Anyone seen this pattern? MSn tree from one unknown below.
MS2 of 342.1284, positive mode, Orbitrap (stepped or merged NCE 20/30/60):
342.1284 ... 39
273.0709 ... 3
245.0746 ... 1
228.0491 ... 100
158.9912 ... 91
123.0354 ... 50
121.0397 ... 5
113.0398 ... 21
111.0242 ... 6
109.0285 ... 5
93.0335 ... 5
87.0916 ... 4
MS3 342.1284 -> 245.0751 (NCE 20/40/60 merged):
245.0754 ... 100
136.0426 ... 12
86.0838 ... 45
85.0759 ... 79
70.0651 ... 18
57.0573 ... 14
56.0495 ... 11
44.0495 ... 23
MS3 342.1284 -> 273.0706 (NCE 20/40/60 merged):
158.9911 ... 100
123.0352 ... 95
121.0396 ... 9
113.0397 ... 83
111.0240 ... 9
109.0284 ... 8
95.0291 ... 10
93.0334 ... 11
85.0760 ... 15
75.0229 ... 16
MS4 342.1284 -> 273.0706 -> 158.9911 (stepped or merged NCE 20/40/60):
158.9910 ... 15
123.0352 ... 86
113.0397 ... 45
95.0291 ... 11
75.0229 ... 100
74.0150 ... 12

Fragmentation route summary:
C15H21FN3O3S+ -(C5H7NO)-> C10H14FN2O2S+
C15H21FN3O3S+ -(C4H7N)-> C11H14FN2O3S+ -(C5H10N2O)-> C6H4FO2S+
{"adduct": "[M+H]+", "formula": "C15H20FN3O3S", "smiles": "O=C(C1CCCN1S(=O)(=O)c1ccccc1F)N1CCNCC1"}
